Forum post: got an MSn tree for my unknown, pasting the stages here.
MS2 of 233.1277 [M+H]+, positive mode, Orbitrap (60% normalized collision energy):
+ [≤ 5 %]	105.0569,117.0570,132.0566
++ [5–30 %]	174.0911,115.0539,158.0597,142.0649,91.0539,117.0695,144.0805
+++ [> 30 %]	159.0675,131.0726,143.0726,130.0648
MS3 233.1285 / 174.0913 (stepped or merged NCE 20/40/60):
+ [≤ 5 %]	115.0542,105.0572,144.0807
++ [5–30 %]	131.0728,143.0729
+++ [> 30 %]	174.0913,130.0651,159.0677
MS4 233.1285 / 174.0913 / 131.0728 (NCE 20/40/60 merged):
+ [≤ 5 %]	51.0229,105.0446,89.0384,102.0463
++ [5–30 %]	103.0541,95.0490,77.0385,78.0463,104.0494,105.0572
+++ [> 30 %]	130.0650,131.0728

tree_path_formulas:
C13H17N2O2+, minus C2H5NO gives C11H12NO+, minus C2H3O gives C9H9N+
- Which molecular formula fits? C13H16N2O2
- What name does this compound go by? Melatonin
- Structure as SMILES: COc1ccc2[nH]cc(CCNC(C)=O)c2c1
- Reported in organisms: Homo sapiens, Trigonella foenum-graecum, Solanum lycopersicum, Piper nigrum and 6 more
